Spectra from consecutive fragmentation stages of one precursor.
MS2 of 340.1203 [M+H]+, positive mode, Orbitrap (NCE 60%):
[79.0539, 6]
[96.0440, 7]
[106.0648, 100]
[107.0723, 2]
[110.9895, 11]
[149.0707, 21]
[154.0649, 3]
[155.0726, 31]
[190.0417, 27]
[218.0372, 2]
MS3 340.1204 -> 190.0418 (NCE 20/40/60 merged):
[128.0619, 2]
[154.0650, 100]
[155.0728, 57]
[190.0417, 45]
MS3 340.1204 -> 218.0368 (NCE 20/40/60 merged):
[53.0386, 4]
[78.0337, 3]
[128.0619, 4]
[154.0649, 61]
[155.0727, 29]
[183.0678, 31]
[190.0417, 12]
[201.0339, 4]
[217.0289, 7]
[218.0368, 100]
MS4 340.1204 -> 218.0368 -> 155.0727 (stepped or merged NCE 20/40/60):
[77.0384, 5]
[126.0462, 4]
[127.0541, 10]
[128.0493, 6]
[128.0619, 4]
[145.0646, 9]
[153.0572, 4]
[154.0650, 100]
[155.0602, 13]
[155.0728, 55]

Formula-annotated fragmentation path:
C19H19ClN3O+ -(C8H10N2O)-> C11H9ClN+
C19H19ClN3O+ -(C7H10N2)-> C12H9ClNO+ -(CClO)-> C11H9N+
formula: C19H18ClN3O
smiles: CC(NC(=O)Cc1cccn1-c1cccc(Cl)c1)c1cccnc1
